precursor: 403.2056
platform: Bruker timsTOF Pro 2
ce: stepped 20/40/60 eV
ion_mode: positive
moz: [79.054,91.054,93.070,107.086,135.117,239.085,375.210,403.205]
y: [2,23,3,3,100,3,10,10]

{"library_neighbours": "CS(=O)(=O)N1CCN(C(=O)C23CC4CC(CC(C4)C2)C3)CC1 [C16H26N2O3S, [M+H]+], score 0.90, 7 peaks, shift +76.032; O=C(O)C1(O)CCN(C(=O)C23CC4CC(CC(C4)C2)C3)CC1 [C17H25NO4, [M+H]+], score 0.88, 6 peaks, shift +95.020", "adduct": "[M+H]+", "neutral_mass": "402.1977", "candidate_formulas": "C22H30N2O3S (+1.5 ppm), C19H31ClF4O2 (+8.6 ppm), C25H26N2O3 (+9.9 ppm); 97 CHNOPSFCl formulas within 10 ppm", "formula": "C22H30N2O3S", "name": "1-(adamantane-1-carbonyl)-4-phenylmethanesulfonylpiperazine", "smiles": "O=C(N1CCN(S(=O)(=O)Cc2ccccc2)CC1)C12CC3CC(CC(C3)C1)C2"}
